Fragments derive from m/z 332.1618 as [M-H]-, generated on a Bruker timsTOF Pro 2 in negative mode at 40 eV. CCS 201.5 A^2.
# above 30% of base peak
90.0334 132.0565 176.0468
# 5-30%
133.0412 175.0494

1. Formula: C17H23N3O4
2. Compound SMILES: CCCC(O)(CCC)CC(=O)Nc1cccc(-c2noc(=O)[nH]2)c1
